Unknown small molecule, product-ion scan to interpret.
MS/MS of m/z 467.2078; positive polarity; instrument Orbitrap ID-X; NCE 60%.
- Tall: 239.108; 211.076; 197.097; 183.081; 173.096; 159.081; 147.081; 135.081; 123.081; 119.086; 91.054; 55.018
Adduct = [M+H]+
Formula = C27H30O7
Smiles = COC(=O)CC1C2(C)C3=C(C)C(c4ccoc4)CC3OC2C2OC(=O)C3(C)C=CC(=O)C1(C)C23
Name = Nimbolide
